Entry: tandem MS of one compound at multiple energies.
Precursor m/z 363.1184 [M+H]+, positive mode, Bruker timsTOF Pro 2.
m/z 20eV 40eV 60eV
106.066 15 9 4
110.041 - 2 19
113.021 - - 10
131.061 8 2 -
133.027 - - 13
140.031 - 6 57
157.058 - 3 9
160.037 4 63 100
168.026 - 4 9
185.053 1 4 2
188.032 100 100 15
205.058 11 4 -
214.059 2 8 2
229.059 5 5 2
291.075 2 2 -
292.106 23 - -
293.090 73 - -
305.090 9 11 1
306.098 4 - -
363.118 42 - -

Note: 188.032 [C8H5F3NO+] is the top peak at low CE, replaced by 160.037 [C7H5F3N+] once the energy is high.
{"fragments": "293.090 C15H12F3N2O+; 205.058 C8H8F3N2O+; 188.032 C8H5F3NO+; 160.037 C7H5F3N+; 140.031 C7H4F2N+", "formula": "C16H13F3N6O", "smiles": "Cc1nc(C(F)(F)F)ccc1C(=O)NC(c1ccccc1)c1nnn[nH]1"}
